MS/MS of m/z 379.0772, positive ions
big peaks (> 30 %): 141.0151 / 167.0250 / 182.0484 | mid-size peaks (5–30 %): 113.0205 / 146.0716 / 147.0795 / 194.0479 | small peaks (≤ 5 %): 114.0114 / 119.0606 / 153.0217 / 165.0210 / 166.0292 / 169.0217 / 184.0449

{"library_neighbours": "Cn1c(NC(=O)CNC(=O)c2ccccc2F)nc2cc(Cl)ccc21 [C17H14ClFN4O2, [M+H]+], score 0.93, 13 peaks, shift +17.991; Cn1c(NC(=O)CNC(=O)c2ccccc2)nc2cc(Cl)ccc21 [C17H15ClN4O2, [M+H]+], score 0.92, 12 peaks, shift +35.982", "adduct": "[M+H]+", "formula": "C17H13ClF2N4O2", "fragments": "194.0479 C9H9ClN3+, 182.0484 C8H9ClN3+, 146.0716 C8H8N3+, 141.0151 C7H3F2O+, 113.0205 C6H3F2+", "smiles": "Cn1c(NC(=O)CNC(=O)c2ccc(F)cc2F)nc2cc(Cl)ccc21", "instrument": "Bruker timsTOF Pro 2", "collision_energy": "60 eV", "ccs": "186.4"}
